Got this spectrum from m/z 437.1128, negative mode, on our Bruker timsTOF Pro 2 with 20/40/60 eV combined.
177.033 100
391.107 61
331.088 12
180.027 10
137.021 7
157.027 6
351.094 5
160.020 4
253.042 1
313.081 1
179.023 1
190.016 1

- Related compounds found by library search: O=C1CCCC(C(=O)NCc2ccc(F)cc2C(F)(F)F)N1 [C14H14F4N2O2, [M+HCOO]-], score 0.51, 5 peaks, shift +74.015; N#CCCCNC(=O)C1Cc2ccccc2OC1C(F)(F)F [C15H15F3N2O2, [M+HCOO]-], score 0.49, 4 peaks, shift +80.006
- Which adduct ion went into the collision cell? [M+HCOO]-
- Give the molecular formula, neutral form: C20H16F4N2O2
- Any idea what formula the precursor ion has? C21H17F4N2O4-
- Peak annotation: 391.107 C20H15F4N2O2-, 331.088 C20H12FN2O2-, 177.033 C8H5F4-
- Which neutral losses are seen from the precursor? CH2O2 (formic acid from the adduct) to 391.107
- List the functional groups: amide, benzene ring, trifluoromethyl, aryl fluoride
- Structure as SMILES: O=C(Cc1ccc(F)cc1C(F)(F)F)NCCc1coc(-c2ccccc2)n1
- Name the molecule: 2-[4-fluoro-2-(trifluoromethyl)phenyl]-N-[2-(2-phenyl-1,3-oxazol-4-yl)ethyl]acetamide
